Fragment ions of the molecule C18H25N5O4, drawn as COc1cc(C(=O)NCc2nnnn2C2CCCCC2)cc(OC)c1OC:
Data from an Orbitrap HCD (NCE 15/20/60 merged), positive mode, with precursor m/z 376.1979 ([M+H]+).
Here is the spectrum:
major, 30-100%:
195.0651 [C10H11O4+]
moderate, 5-30%:
124.0515 139.0750 [C8H11O2+] 152.0465 167.0701 [C9H11O3+] 376.1981 [C18H26N5O4+]
minor, 0-5%:
79.0538 81.0331 81.0695 [C6H9+] 109.0644 [C7H9O+] 122.0358 294.1202 [C12H16N5O4+]
